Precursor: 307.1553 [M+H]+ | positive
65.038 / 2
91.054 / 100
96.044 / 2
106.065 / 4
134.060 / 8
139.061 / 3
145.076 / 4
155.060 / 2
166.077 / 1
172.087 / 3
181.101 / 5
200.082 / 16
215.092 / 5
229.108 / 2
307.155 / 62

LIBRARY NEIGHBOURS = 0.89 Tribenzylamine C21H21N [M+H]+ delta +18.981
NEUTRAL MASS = 306.1481
CANDIDATE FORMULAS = C18H18N4O (-0.1 ppm), C10H19F5N4O (+0.4 ppm), C8H16F2N10O (+1.2 ppm), C18H26S2 (+1.4 ppm); 15 CHNOPSFCl formulas within 5 ppm
FORMULA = C18H18N4O
FRAGMENTS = 215.092 C11H11N4O+; 200.082 C11H10N3O+; 181.101 C14H13+; 106.065 C7H8N+; 91.054 C7H7+
DIAGNOSTIC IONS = 91.054 = benzyl/tropylium
SMILES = C(c1ccccc1)N(Cc1ccccc1)c1nc(=O)cc(N)[nH]1
INSTRUMENT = Orbitrap ID-X
COLLISION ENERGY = stepped or merged NCE 20/30/60
